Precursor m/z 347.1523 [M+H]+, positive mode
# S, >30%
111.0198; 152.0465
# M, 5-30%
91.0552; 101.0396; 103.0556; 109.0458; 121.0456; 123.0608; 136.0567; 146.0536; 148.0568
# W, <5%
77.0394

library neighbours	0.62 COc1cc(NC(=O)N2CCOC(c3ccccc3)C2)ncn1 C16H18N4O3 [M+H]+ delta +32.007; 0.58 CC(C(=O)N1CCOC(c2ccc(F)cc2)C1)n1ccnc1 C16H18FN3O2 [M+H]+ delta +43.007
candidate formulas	C10H19FN10OS (+0.6 ppm), C17H19FN4O3 (+2.6 ppm), C14H20F6N2O (-8.5 ppm); 70 CHNOPSFCl formulas within 10 ppm
formula	C17H19FN4O3
diagnostic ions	109.0458 = fluorobenzyl
smiles	O1C(C)CN(C(=O)Nc2cc(OC)ncn2)CC1c1ccc(F)cc1
name	2-(4-fluorophenyl)-N-(6-methoxypyrimidin-4-yl)-6-methylmorpholine-4-carboxamide
instrument	Bruker timsTOF Pro 2
collision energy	60 eV
ccs	185.7
